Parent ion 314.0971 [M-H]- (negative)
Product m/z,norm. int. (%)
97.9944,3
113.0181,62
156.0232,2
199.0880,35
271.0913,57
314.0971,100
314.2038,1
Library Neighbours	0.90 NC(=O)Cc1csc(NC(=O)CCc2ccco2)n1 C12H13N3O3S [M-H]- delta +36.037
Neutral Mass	315.1041
Candidate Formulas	C16H17N3O2S (+0.7 ppm), C15H19ClFNO3 (+2.0 ppm), C11H20F3N3S2 (-2.2 ppm), C18H18ClNO2 (+5.6 ppm); 49 CHNOPSFCl formulas within 10 ppm
Formula	C16H17N3O2S
Rdbe	10
Name	N-[4-(carbamoylmethyl)-1,3-thiazol-2-yl]-1,2,3,4-tetrahydronaphthalene-1-carboxamide
Smiles	NC(=O)Cc1csc(NC(=O)C2CCCc3ccccc32)n1
Instrument	Bruker timsTOF Pro 2
Collision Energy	20/40/60 eV combined
Ccs	179.2
